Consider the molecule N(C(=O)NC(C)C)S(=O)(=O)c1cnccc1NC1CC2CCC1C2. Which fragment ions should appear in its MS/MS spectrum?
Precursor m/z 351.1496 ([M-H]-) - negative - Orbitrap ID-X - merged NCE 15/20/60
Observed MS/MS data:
61.9699 <20>
77.9647 <3>
96.9983 <6>
124.9931 <11>
157.0759 <4>
172.0173 <9>
200.1179 <2>
266.0951 <100>
351.1477 <6>
